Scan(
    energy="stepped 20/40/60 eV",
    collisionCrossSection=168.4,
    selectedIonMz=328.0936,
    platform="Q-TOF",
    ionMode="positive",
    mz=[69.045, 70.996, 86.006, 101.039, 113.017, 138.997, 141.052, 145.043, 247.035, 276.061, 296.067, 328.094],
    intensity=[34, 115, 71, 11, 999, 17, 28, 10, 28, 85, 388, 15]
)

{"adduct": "[M+H]+", "formula": "C14H15F2N3O2S", "smiles": "COCc1csc(NC(=O)NCCc2ccc(F)c(F)c2)n1"}
